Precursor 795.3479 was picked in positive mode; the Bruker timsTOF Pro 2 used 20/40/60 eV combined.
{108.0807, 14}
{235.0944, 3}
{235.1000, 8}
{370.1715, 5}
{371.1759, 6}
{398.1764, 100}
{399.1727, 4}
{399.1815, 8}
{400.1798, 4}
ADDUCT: [2M+H]+
NEUTRAL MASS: 397.1685
FORMULA: C19H23N7OS
RDBE: 12
GROUPS: amide, piperazine, thiophene, pyrimidine
SMILES: c1nc(N2CCN(C(=O)C3CCc4nnn(C)c4C3)CC2)c2cc(C)sc2n1
